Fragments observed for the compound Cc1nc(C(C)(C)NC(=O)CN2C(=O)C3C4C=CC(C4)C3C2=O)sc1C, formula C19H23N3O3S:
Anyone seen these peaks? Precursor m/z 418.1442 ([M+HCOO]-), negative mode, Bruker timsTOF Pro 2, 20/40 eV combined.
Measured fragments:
peak_mz = 110.023, rel = 24, label = C5H4NO2-
peak_mz = 176.072, rel = 21, label = C10H10NO2-
peak_mz = 203.009, rel = 3
peak_mz = 306.093, rel = 49, label = C14H16N3O3S-
peak_mz = 372.141, rel = 100, label = C19H22N3O3S-
CCS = 203.3
